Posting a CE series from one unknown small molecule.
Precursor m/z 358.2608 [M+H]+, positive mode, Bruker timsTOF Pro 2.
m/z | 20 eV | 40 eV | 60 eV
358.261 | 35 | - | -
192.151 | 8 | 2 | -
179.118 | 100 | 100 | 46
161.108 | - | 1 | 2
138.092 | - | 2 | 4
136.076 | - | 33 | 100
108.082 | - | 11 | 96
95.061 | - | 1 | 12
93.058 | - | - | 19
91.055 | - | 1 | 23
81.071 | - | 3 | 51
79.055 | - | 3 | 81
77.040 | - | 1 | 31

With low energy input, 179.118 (C10H15N2O+) is the prominent product ion; with high energy input, 136.076 (C8H10NO+) is.
FORMULA	C20H31N5O
SMILES	c12onc(CN(C)CC3CCCN(C)C3c3ccnn3C)c1CCCC2
